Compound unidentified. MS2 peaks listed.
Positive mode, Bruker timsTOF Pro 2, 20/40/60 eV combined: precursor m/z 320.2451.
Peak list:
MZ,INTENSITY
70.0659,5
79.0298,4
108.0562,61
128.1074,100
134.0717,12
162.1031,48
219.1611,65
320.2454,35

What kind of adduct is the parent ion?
[M+H]+
Determine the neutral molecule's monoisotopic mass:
319.2372
Ion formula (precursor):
C17H30N5O+
Fragment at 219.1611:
C12H19N4+
Predicted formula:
C17H29N5O
Structure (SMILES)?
CC1COCCN1CCN(C)C1CCN(c2cnccn2)CC1
